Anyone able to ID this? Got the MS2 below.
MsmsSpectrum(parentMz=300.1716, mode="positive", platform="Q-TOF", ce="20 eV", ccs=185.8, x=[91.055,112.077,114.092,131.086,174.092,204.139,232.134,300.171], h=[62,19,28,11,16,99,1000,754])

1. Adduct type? [M+H]+
2. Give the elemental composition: C17H21N3O2
3. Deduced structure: CC1CN(C(=O)c2ccc(Cn3ccnc3)cc2)CC(C)O1
